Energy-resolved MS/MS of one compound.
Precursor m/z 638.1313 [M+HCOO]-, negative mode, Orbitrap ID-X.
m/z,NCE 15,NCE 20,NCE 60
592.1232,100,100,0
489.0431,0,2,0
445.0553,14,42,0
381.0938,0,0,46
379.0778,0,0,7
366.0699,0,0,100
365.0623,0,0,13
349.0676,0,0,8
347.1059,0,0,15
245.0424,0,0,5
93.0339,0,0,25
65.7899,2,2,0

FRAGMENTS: 592.1232 C34H26NO5S2-, 93.0339 C6H5O-
FORMULA: C34H27NO5S2
SMILES: COc1ccc(C(=O)c2ccccc2-c2ccc3c(c2)S(=O)(=O)Cc2cc(C(=O)NCc4ccc(C)cc4)sc2-3)cc1
